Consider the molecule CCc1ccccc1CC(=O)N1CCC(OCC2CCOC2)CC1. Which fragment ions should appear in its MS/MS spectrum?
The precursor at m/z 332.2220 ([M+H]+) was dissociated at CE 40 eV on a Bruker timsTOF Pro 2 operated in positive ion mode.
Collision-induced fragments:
>30%: m/z 84.0814, 119.0860
5-30%: m/z 91.0548, 117.0703
<5%: m/z 103.0550, 160.1126, 186.1491, 230.1549
Collision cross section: 183.0
